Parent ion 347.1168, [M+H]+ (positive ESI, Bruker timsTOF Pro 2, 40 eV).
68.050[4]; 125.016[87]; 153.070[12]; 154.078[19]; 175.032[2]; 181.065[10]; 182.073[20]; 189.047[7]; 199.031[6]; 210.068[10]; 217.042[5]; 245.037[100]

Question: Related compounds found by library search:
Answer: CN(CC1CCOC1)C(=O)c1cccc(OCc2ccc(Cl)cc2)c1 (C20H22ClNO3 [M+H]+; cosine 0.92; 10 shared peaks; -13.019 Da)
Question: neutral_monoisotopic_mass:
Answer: 346.1084
Question: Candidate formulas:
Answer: C18H19ClN2O3 (+3.2 ppm), C13H25ClFO5P (-4.9 ppm), C11H24ClFN4OS2 (+9.0 ppm); 91 CHNOPSFCl formulas within 10 ppm
Question: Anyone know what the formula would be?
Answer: C18H19ClN2O3
Question: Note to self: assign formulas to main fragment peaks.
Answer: 245.037 C14H10ClO2+; 181.065 C13H9O+; 154.078 C12H10+; 153.070 C12H9+; 125.016 C7H6Cl+
Question: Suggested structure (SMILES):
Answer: c1c(Cl)cccc1COc1cccc(C(=O)NC2CNCC2O)c1
